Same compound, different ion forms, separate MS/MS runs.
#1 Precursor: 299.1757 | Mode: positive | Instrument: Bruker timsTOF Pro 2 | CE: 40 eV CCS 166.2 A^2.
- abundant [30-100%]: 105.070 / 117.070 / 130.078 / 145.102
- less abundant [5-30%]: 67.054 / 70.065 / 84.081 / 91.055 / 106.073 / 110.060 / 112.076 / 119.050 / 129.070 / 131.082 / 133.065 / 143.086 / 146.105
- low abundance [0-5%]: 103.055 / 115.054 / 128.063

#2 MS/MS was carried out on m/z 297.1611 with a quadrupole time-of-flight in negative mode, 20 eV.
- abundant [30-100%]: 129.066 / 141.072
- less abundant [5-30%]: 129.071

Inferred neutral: 298.1684 from 299.1757 as [M+H]+; 298.1684 from 297.1611 as [M-H]-
State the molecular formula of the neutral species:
C18H22N2O2
Major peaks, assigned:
from the [M-H]- precursor, 141.072 C11H9-, 129.071 C10H9-, 129.066 C5H9N2O2-
Canonical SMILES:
CC(=O)NCCC(=O)NC(C)Cc1ccc2ccccc2c1
